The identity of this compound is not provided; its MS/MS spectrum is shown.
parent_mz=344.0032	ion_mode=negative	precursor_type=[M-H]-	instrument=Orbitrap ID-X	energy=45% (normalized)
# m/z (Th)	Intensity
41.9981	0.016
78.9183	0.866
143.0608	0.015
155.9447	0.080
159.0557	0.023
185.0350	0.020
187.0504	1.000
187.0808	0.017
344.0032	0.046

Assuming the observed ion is [M-H]-, M is 344.0032 + 1.0073 = 345.0105 Da.
Elemental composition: C15H12BrN3O2, -2.4 ppm, RDBE 11.
Breaking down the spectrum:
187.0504 C10H7N2O2-, loss of C5H4BrN
155.9447 C5H3BrN-, loss of C10H8N2O2
78.9183 Br-, loss of C15H11N3O2; bromide
Annotated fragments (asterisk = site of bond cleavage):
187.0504 *C(=O)Nc1ccc2c(c1)CCC(=O)N2
155.9447 *c1cncc(Br)c1
The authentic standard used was 5-BROMO-N-(2-OXO-1,2,3,4-TETRAHYDROQUINOLIN-6-YL)PYRIDINE-3-CARBOXAMIDE, C15H12BrN3O2, SMILES O=C1CCc2cc(NC(=O)c3cncc(Br)c3)ccc2N1.
